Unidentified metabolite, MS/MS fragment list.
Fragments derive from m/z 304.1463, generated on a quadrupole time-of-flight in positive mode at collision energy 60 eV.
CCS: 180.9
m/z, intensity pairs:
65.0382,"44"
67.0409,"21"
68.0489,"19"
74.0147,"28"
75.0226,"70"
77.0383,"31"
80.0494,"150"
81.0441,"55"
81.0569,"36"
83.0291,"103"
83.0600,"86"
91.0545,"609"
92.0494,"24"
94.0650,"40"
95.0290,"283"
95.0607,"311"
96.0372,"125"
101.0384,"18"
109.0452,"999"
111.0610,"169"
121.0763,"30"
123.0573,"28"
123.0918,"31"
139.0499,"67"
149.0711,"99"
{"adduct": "[M+H]+", "precursor_ion": "C16H19FN3O2+", "diagnostic_ions": "109.0452 = fluorobenzyl; 91.0545 = benzyl/tropylium; 77.0383 = phenyl", "formula": "C16H18FN3O2", "smiles": "Cn1nc(C2CC2)cc1C(=O)NCc1ccc(CO)c(F)c1"}
